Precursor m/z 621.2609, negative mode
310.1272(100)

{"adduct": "[2M-H]-", "formula": "C13H20F3NO4", "fragments": "310.1272 C13H19F3NO4-", "instrument": "Bruker timsTOF Pro 2", "collision_energy": "20 eV", "ccs": "233.1"}
